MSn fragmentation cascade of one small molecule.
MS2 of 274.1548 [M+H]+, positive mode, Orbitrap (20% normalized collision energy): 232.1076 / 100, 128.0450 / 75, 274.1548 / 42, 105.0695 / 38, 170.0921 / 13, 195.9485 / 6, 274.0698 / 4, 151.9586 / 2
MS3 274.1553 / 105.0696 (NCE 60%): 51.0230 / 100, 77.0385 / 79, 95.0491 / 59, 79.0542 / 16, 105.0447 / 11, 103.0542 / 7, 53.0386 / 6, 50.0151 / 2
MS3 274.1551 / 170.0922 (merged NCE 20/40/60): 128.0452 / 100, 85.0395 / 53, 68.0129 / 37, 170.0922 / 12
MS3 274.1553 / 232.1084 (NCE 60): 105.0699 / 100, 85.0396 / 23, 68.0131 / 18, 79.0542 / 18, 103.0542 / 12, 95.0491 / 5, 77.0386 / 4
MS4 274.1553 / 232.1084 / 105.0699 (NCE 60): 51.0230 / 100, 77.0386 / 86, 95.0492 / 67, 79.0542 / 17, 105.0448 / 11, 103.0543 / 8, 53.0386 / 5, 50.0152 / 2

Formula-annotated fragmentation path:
C15H20N3O2+, minus C7H11N3O2 gives C8H9+
C15H20N3O2+, minus C8H8 gives C7H12N3O2+
C15H20N3O2+, minus C3H6 gives C12H14N3O2+, minus C4H5N3O2 gives C8H9+
{"formula": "C15H19N3O2", "smiles": "CC(Nc1cc(=O)n(C(C)C)c(=O)[nH]1)c1ccccc1", "name": "Mavacamten"}
